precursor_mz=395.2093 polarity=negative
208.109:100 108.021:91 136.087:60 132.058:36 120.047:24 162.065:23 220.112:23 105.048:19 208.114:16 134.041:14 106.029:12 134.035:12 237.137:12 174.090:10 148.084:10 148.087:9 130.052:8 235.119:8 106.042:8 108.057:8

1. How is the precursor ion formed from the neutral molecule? [M-H]-
2. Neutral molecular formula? C22H28N4O3
3. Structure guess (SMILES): COCC(=O)Nc1c[nH]nc1C1CCCN(C(=O)c2ccc3c(c2)CCCC3)C1
4. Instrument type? Bruker timsTOF Pro 2
5. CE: 60 eV
6. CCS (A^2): 197.1
